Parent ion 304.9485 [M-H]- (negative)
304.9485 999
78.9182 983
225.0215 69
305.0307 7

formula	C13H8BrClN2
neutral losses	BrH (hydrogen bromide) to 225.0215
smiles	Clc1ccc2nc(-c3cccc(Br)c3)[nH]c2c1
instrument	Orbitrap ID-X
collision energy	merged NCE 20/60
